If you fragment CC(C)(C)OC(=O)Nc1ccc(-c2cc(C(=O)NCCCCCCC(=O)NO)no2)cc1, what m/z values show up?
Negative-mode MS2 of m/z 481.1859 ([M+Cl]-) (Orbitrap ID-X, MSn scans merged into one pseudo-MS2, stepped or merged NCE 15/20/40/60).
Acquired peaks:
[65.9983, 25%]; [117.0456, 16%]; [159.0560, 39%]; [185.0353, 74%]; [259.1079, 29%]; [371.1343, 100%]; [445.2075, 67%]; [481.1836, 23%]
